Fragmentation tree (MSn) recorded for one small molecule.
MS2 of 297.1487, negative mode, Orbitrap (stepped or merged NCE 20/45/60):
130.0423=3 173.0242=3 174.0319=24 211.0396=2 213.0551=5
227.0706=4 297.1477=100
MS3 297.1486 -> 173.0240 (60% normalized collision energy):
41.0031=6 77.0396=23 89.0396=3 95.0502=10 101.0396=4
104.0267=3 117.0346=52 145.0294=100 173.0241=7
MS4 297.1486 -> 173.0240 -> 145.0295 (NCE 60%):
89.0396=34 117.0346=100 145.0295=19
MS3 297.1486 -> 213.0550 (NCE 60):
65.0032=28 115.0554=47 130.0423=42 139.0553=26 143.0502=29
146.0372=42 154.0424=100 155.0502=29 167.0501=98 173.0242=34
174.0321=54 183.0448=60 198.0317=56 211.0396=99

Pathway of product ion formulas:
C19H21O3- -(C9H16)-> C10H5O3- -(CO)-> C9H5O2-
C19H21O3- -(C6H12)-> C13H9O3-
- Adduct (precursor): [M-H]-
- Chemical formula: C19H22O3
- Compound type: Prenol lipids / Terpene lactones
- Candidate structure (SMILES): CC(C)=CCCC(C)=CCc1cc2ccc(=O)oc2cc1O
- Record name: Ostruthin
- Occurs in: Peucedanum ostruthium, Philotheca tomentella, Pamburus missionis, among others
